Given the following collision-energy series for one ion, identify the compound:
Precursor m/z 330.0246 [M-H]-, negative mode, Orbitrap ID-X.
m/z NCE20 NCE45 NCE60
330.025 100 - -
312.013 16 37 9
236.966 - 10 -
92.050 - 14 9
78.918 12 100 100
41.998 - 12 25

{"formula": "C15H14BrN3O", "smiles": "CC(=NNC(=O)c1ccc(C)nc1)c1ccc(Br)cc1"}
